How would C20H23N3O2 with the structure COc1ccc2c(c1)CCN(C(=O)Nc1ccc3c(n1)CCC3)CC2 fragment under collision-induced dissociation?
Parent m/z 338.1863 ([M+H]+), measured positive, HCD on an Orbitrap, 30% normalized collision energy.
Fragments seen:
intense, >30%: [161.0708 [C9H9N2O+], 178.1226 [C11H16NO+]]
moderate, 5-30%: [338.1859 [C20H24N3O2+]]
faint, <5%: [149.0960 [C10H13O+]]
